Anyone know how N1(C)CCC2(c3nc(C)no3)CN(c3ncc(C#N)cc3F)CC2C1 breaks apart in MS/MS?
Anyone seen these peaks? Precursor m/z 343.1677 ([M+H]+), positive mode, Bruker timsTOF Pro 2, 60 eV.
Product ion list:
large [> 30 %] | 150.0466, 121.0200, 194.0718, 108.0811, 94.0656, 199.0545, 120.0812, 93.0575, 200.0622, 214.0783, 123.0361, 77.0391, 121.0892
medium [5–30 %] | 164.0625, 188.0626, 187.0670
